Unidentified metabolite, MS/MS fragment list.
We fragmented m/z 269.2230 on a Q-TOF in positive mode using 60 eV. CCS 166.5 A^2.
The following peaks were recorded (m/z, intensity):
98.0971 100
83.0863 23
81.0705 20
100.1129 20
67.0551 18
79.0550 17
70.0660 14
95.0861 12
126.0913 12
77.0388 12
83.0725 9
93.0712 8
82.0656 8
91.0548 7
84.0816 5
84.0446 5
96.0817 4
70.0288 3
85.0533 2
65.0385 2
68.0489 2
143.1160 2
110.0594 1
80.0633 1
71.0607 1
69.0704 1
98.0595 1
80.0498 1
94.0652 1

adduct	[M+H]+
formula	C15H28N2O2
smiles	COCCC1(CNC(=O)N2CCCCCC2)CCC1
